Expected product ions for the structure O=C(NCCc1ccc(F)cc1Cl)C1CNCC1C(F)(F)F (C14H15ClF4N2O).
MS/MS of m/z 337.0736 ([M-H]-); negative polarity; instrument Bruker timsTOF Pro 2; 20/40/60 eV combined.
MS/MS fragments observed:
strong (>30%): 92.014 121.040 241.077 317.067
medium (5-30%): 140.040 141.048 337.071
weak (<5%): 120.031 134.047
CCS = 169.7
